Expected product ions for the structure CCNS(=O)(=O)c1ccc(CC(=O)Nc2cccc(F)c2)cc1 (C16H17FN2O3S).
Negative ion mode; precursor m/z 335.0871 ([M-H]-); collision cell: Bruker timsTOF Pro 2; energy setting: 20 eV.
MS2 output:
strong (>30%): 198.0595 [C9H12NO2S-]
medium (5-30%): 107.0048 154.0090
weak (<5%): 224.0393 [C10H10NO3S-] 335.0879 [C16H16FN2O3S-]
